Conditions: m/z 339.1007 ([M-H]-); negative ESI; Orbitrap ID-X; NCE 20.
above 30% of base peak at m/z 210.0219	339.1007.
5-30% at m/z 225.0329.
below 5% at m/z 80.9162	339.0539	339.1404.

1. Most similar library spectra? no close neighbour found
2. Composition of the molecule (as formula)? C15H20N2O5S
3. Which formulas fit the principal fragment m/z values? 225.0329 C9H9N2O3S-
4. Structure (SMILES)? CCCCC(NS(=O)(=O)c1ccc2c(c1)CCC(=O)N2)C(=O)O
